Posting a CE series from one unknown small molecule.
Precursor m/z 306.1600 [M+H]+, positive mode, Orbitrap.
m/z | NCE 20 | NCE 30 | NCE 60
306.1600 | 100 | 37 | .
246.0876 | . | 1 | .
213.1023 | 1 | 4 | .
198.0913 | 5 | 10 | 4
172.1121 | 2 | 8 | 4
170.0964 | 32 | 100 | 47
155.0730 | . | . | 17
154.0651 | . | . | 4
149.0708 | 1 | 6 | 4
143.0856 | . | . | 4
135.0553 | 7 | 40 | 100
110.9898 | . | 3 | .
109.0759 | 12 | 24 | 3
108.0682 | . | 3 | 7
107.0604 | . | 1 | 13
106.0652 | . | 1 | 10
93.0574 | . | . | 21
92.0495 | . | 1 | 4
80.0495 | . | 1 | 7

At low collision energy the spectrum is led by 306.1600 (C19H20N3O+); at high energy, 135.0553 (C7H7N2O+) takes over.
What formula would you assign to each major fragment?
170.0964 C12H12N+; 155.0730 C11H9N+; 135.0553 C7H7N2O+; 109.0759 C6H9N2+; 107.0604 C6H7N2+; 93.0574 C6H7N+
Empirical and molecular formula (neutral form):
C19H19N3O
Chemical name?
2-[1-(4-METHYLPHENYL)-1H-PYRROL-2-YL]-N-[(PYRIDIN-4-YL)METHYL]ACETAMIDE
Candidate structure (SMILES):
Cc1ccc(-n2cccc2CC(=O)NCc2ccncc2)cc1
